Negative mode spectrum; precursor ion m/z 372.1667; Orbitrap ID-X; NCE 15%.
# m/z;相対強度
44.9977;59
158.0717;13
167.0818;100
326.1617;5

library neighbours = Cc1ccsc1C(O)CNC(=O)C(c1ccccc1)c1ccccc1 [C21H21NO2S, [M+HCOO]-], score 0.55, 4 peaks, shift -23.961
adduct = [M+HCOO]-
formula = C17H21N5O2
fragments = 326.1617 C17H20N5O2-, 167.0818 C8H11N2O2-, 158.0717 C9H8N3-
neutral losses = CH2O2 (formic acid from the adduct) to 326.1617
smiles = CNC(=O)C1CCCCN1C(=O)Cn1cnc(-c2ccccc2)n1
